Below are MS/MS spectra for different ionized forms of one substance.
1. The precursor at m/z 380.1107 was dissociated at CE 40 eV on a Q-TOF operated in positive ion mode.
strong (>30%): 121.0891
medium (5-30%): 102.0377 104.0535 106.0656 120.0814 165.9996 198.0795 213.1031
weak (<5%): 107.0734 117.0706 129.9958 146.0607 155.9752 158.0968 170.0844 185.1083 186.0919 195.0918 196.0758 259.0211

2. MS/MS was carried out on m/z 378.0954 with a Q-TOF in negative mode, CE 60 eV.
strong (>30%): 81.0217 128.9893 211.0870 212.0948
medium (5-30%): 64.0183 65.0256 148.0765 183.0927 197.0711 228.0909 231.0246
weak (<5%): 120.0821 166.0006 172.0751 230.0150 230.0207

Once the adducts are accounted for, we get 379.1034 from 380.1107 as [M+H]+; 379.1027 from 378.0954 as [M-H]-.
Question: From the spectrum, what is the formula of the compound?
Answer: C17H21N3O3S2
Question: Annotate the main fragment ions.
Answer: from the [M-H]- precursor, 212.0948 C13H12N2O-; 211.0870 C13H11N2O-; 183.0927 C12H11N2-; 148.0765 C9H10NO-; 128.9893 C4H3NO2S-
Question: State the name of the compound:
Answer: N-(2,5-dimethylphenyl)-4-(thiomorpholine-4-sulfonyl)-1H-pyrrole-2-carboxamide
Question: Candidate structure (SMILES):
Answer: Cc1ccc(C)c(NC(=O)c2cc(S(=O)(=O)N3CCSCC3)c[nH]2)c1
